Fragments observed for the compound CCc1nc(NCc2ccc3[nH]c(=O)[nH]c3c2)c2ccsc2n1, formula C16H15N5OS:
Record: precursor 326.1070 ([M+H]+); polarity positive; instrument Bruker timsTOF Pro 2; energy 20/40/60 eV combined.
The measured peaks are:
92.050:5 119.061:2[C7H7N2+] 125.018:4 135.002:4[C6H3N2S+] 147.056:88[C8H7N2O+] 163.033:13[C8H7N2S+] 165.037:3 180.060:100[C8H10N3S+] 326.108:30[C16H16N5OS+]
CCS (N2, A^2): 185.1
